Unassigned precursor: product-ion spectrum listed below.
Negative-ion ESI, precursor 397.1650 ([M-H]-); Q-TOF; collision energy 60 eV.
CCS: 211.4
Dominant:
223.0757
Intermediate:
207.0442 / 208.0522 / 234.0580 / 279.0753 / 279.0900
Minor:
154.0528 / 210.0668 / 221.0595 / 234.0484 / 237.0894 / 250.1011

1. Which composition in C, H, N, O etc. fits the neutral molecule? C24H22N4O2
2. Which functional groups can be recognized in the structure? amide, benzene ring, pyridine, imidazole
3. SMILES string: Cn1c(=O)[nH]c2ncc(-c3cccc(C(=O)NCC4CC4c4ccccc4)c3)cc21
4. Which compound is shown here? 3-{1-methyl-2-oxo-1H,2H,3H-imidazo[4,5-b]pyridin-6-yl}-N-[(2-phenylcyclopropyl)methyl]benzamide
